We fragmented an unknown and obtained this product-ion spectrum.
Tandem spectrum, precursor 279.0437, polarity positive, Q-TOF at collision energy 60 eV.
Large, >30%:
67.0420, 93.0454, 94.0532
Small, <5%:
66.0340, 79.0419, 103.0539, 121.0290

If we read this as [M+H]+, the neutral should be 279.0437 - 1.0073 = 278.0364 Da.
formula_candidates=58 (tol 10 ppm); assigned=C12H10N2O4S; error=+1.1 ppm; rdbe=9
Proposed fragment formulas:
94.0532 C5H6N2+, loss of C7H5O4S
93.0454 C5H5N2+, loss of C7H6O4S
Possible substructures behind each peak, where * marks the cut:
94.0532 *Nc1cccnc1
93.0454 *Nc1cccnc1
Conclusion: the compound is O=S(=O)(Nc1cccnc1)c1ccc2c(c1)OCO2, formula C12H10N2O4S.
